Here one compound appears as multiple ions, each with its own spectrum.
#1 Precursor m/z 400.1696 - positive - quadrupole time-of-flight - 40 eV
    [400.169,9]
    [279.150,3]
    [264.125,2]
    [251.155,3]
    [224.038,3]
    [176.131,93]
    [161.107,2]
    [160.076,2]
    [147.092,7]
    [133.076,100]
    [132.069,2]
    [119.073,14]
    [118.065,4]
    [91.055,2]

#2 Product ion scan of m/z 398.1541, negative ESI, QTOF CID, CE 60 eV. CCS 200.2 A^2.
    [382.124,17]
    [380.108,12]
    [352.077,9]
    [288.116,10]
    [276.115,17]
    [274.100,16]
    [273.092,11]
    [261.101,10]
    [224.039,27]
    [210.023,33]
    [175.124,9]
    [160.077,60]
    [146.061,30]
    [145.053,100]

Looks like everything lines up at 399.1623 from 400.1696 as [M+H]+; 399.1614 from 398.1541 as [M-H]- neutral.
{"formula": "C21H25N3O3S", "fragments": "from the [M-H]- precursor, 224.039 C10H10NO3S-, 210.023 C9H8NO3S-, 160.077 C10H10NO-, 146.061 C9H8NO-, 145.053 C9H7NO-", "smiles": "CCCN1Cc2cccc(NS(=O)(=O)c3ccc4c(c3)C(C)(C)C(=O)N4)c2C1"}
